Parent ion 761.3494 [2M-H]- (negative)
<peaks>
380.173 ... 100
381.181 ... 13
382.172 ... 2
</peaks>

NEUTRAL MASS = 381.1801
FORMULA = C20H23N5O3
FRAGMENTS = 380.173 C20H22N5O3-
INSTRUMENT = Bruker timsTOF Pro 2
COLLISION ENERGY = 20 eV
CCS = 264.2
